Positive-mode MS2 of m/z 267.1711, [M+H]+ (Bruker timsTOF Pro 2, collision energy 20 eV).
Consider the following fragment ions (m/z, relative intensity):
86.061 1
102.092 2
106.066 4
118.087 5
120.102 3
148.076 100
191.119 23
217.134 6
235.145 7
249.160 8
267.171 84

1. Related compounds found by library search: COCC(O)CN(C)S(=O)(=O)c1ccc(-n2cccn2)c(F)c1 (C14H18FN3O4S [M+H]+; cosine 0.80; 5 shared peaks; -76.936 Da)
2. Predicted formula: C14H22N2O3
3. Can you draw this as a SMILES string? C(C)(=O)Nc1cccc(CN(C)CC(O)COC)c1
4. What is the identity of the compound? N-(3-{[(2-hydroxy-3-methoxypropyl)(methyl)amino]methyl}phenyl)acetamide
